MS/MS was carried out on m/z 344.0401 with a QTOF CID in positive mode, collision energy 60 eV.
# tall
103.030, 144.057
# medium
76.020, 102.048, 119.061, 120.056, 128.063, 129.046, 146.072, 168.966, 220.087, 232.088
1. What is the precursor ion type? [M+H]+
2. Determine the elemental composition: C16H14BrN3O
3. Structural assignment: N#Cc1ccc(N2CCOC(c3ccccc3Br)C2)nc1
